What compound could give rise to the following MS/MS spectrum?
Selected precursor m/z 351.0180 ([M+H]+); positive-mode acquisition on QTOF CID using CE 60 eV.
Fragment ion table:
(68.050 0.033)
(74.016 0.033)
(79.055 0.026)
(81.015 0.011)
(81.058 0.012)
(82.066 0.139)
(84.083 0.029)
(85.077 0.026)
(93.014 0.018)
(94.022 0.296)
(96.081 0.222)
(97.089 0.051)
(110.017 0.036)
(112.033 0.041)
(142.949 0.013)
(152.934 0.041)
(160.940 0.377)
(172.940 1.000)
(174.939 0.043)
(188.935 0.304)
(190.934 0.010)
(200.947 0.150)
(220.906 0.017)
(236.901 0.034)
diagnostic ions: 84.083 = tetrahydropyridinium (piperidine type)
formula: C12H16BrFN2O2S
rdbe: 5
groups: primary amine, sulfonamide, benzene ring, piperidine, aryl fluoride, aryl bromide
smiles: NCC1CCN(S(=O)(=O)c2c(F)cccc2Br)CC1
name: 1-[1-(2-bromo-6-fluorobenzenesulfonyl)piperidin-4-yl]methanamine
